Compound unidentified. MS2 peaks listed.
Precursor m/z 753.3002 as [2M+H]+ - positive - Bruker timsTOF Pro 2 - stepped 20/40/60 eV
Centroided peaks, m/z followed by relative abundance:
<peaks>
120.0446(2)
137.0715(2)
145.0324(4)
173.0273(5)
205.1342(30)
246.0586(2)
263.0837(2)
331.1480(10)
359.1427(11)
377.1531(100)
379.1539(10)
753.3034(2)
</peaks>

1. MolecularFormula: C19H24N2O4S
2. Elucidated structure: O=C(CC1(C(=O)O)CCSC1)Nc1ccc(C(=O)NC2CCCC2)cc1
